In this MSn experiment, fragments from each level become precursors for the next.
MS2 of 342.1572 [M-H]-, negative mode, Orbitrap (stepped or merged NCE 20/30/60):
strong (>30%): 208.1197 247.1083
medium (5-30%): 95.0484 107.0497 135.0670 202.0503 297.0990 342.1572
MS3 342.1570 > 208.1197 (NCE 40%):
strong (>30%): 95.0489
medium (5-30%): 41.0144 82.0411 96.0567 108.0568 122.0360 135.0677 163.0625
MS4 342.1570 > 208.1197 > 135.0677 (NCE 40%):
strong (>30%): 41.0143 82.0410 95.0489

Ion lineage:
C17H20N5O3- -(C8H6O2)-> C9H14N5O- -(C3H7NO)-> C6H7N4-
Elemental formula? C17H21N5O3
Elucidated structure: Cc1nnc2n1CC(C(=O)N(C)C)N(C(=O)Cc1cccc(O)c1)C2
